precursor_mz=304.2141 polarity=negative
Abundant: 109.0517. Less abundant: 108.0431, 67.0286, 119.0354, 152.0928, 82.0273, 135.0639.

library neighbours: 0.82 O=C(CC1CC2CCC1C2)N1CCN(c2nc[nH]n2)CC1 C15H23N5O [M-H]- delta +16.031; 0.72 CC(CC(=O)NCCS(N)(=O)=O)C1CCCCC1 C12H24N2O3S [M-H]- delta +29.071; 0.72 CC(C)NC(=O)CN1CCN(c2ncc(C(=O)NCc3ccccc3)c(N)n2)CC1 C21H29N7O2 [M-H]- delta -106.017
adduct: [M-H]-
candidate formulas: C16H27N5O (-0.6 ppm), C16H35NS2 (+0.9 ppm), C14H32N3O2P (-6.0 ppm), C15H32ClN3O (-6.6 ppm); 7 CHNOPSFCl formulas within 10 ppm
formula: C16H27N5O
precursor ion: C16H26N5O-
fragments: 152.0928 C6H10N5-; 119.0354 C5H3N4-; 109.0517 C4H5N4-
smiles: CC1CC(C(=O)N2CCN(c3nc[nH]n3)CC2)CC(C)(C)C1
instrument: Bruker timsTOF Pro 2
collision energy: 60 eV
ccs: 202.1
